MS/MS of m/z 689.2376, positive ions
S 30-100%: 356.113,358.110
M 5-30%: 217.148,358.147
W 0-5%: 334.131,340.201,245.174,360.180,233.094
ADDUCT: [2M+Na]+
FORMULA: C17H20ClN3O2
INSTRUMENT: Bruker timsTOF Pro 2
COLLISION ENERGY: 60 eV
CCS: 254.3
